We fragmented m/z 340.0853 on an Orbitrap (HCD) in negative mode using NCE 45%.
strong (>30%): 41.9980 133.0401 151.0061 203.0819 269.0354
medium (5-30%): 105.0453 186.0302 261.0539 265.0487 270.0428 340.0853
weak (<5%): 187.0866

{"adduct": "[M-H]-", "formula": "C18H16ClN3O2", "groups": "amide; benzene ring; aryl chloride", "smiles": "CC(C)C(=O)Nc1ccc(-c2nc(-c3ccc(Cl)cc3)no2)cc1"}
